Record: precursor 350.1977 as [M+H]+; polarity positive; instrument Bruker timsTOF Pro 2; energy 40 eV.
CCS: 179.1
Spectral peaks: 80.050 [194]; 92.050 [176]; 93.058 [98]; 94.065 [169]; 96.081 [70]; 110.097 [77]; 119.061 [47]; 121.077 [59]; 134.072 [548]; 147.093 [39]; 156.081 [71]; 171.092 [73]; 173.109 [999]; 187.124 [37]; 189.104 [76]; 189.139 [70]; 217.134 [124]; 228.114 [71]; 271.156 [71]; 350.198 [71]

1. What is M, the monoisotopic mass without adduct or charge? 349.1903
2. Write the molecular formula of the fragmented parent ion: C20H24N5O+
3. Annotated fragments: 173.109 C11H13N2+, 134.072 C7H8N3+, 94.065 C6H8N+, 92.050 C6H6N+, 80.050 C5H6N+
4. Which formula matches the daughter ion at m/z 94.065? C6H8N+
5. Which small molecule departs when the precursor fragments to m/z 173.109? C9H11N3O
6. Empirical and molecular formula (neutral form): C20H23N5O
7. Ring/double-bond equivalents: 12
8. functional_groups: tertiary amine; pyridine; piperidine
9. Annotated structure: C1CC(Cc2nc(-c3cccc(C)n3)no2)CCN1Cc1ccccn1
